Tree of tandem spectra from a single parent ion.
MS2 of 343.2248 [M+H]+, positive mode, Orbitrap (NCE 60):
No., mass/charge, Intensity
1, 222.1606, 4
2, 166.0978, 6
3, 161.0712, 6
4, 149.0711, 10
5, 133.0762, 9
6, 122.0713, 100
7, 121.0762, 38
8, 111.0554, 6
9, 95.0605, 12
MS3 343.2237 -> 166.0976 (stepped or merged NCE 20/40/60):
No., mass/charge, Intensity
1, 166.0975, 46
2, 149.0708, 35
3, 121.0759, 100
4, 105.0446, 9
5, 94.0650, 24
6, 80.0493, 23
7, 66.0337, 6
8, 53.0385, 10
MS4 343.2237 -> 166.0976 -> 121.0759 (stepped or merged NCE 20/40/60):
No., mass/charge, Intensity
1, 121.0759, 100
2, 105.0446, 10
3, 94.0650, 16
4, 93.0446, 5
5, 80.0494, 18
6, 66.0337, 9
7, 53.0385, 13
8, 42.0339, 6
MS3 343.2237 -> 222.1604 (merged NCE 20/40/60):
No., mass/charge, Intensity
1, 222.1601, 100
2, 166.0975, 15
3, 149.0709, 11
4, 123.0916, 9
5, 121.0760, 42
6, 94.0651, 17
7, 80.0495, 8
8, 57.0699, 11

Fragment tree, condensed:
C18H27N6O+ -(C10H15N3)-> C8H12N3O+ -(CH3NO)-> C7H9N2+
C18H27N6O+ -(C6H7N3)-> C12H20N3O+
FORMULA	C18H26N6O
SMILES	Cc1cnc(NCC2CC(=O)N(C(C)(C)C)C2c2cnn(C)c2)nc1
